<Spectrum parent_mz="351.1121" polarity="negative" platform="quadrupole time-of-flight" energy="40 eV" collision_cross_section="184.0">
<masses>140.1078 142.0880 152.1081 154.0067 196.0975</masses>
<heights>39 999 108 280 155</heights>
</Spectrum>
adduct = [M-H]-
formula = C17H21ClN2O4
groups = carboxylic acid, amide, benzene ring, aryl chloride
smiles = O=C(CCNC(=O)c1ccc(Cl)cc1)NC1(C(=O)O)CCCCC1
